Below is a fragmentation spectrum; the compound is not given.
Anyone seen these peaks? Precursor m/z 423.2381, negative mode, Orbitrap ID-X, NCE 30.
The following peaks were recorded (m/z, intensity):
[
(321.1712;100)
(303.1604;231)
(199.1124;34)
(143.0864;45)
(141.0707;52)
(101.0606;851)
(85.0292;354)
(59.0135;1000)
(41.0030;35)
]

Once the [M-H]- adduct is accounted for, M = 423.2381 + 1.0073 = 424.2454 Da.
5 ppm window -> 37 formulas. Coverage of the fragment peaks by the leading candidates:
C17H29FN10O2 -1.2 ppm, 100%
C23H36O7 -1.7 ppm, 100%
C18H33N8O2P -2.4 ppm, 100%
C24H32N4O3 -4.9 ppm, 100%
Coverage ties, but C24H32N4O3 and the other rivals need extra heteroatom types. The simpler C23H36O7 is right (-1.7 ppm; RDBE 6).
How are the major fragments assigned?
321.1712 C18H25O5-, loss of C5H10O2
303.1604 C18H23O4-, loss of C5H12O3
101.0606 C5H9O2-, loss of C18H26O5
85.0292 C4H5O2-, loss of C19H30O5
59.0135 C2H3O2-, loss of C21H32O5; acetate or sugar cross-ring ion
Substructure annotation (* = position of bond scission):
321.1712 *C1CC(O)C=C2C=CC(C)C(CCC(O)CC(O)CC(=O)O)C21
101.0606 *OC(=O)C(C)CC
59.0135 *CC(=O)O
Our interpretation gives pravastatin (C23H36O7): CCC(C)C(=O)OC1CC(O)C=C2C=CC(C)C(CCC(O)CC(O)CC(=O)O)C21
